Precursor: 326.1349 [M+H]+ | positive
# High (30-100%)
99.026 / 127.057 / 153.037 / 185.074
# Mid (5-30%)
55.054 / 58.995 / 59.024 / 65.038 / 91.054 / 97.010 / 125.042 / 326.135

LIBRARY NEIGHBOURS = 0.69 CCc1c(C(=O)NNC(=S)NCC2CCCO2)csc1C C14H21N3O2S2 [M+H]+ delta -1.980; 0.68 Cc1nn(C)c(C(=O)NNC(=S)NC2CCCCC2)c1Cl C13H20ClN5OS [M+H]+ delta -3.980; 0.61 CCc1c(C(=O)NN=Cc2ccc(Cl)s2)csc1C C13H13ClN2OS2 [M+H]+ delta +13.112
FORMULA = C15H23N3OS2
SMILES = CCc1c(C(=O)NNC(=S)NC2CCCCC2)csc1C
INSTRUMENT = Orbitrap ID-X, MSn scans merged into one pseudo-MS2
COLLISION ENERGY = merged NCE 15/20/40/60
